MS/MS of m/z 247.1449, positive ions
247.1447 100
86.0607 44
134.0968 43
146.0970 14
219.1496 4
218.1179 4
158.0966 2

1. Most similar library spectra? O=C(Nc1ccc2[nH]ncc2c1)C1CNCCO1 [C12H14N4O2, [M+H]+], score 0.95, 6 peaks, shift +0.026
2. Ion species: [M+H]+
3. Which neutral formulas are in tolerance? C7H18N8S (+0.4 ppm), C11H19FN2O3 (-1.4 ppm), C14H18N2O2 (+3.2 ppm), C13H23ClO2 (-4.2 ppm), C9H18F4N2O (+8.5 ppm); 8 CHNOPSFCl formulas within 10 ppm
4. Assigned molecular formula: C14H18N2O2
5. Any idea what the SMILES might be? N1CCOC(C(=O)N2CC(C)c3ccccc32)C1
6. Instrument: Bruker timsTOF Pro 2
7. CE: 20 eV
8. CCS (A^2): 159.4
